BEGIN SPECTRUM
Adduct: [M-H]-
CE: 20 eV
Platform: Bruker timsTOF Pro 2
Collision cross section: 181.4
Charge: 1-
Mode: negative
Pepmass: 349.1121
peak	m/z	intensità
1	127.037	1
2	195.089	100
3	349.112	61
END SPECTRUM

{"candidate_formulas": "C16H16F2N4O3 (+0.9 ppm), C11H19FN6O4S (+6.1 ppm), C18H23ClN2OS (-7.4 ppm), C11H14F4N8O (-9.4 ppm); 93 CHNOPSFCl formulas within 10 ppm", "formula": "C16H16F2N4O3", "smiles": "Nc1nnc(C23COCC2CN(C(=O)Cc2c(F)cccc2F)C3)o1"}
